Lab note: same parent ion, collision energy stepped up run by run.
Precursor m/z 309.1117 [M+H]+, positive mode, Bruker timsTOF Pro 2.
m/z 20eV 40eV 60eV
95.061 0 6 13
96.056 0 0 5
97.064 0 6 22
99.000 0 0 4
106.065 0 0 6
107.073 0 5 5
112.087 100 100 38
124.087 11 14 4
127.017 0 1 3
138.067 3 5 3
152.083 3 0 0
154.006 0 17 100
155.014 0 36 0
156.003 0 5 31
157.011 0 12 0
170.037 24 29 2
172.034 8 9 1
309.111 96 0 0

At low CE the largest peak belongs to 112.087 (C5H10N3+); by high CE, 154.006 (C7H5ClNO+) is largest.
- Label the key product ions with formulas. 170.037 C8H9ClNO+; 154.006 C7H5ClNO+; 124.087 C6H10N3+; 112.087 C5H10N3+; 95.061 C5H7N2+
- Anyone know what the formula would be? C14H17ClN4O2
- Compound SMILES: COc1c(Cl)cccc1NCC(=O)Nc1cc(C)nn1C
